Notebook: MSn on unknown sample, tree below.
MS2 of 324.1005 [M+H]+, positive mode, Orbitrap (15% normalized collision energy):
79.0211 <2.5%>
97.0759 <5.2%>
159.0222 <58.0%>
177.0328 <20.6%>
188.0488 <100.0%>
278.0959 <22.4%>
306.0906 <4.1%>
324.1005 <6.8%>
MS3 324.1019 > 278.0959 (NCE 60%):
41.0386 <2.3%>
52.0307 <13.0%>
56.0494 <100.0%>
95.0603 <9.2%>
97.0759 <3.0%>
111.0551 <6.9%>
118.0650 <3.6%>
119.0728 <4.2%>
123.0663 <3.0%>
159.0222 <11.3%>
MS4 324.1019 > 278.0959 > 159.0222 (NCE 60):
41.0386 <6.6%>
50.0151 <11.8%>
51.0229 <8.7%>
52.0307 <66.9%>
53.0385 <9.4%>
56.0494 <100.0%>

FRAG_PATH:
C14H18N3O4S+ -(CH2O2)-> C13H16N3O2S+ -(C8H9N)-> C5H7N2O2S+
Molecular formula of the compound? C14H17N3O4S. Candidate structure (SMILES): Cc1c(S(=O)(=O)NCC(C(=O)O)c2ccccc2)cnn1C.
